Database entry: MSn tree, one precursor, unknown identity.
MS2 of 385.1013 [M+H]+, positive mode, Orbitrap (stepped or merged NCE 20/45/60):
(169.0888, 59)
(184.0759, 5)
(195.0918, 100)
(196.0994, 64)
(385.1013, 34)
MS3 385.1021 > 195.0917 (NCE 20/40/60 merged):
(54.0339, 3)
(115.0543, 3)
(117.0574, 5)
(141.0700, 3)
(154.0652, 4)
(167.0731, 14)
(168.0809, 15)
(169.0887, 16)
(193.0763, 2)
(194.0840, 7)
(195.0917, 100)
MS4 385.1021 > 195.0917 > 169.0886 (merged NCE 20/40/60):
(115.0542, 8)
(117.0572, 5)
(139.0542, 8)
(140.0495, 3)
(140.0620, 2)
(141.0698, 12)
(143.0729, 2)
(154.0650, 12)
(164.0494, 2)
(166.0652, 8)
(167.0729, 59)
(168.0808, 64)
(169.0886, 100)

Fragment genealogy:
C20H18FN2O3S+ -(C7H7FO3S)-> C13H11N2+ -(CN)-> C12H11N+
Chemical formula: C20H17FN2O3S
Assigned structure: COc1ccc(F)cc1S(=O)(=O)N1CCc2cc(-c3ccncc3)ccc21
